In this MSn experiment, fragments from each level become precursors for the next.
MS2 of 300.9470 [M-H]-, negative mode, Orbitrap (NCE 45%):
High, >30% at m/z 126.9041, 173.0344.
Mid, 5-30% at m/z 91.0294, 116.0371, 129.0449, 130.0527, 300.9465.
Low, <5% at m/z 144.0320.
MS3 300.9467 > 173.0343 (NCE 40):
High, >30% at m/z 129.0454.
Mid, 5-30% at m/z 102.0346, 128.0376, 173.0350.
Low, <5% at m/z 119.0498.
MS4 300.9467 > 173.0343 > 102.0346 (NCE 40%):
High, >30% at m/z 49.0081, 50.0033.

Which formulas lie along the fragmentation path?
C9H6IN2O2- -(HI)-> C9H5N2O2- -(C2HNO2)-> C7H4N-
{"formula": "C9H7IN2O2", "smiles": "COC(=O)c1cc2[nH]ncc2cc1I"}
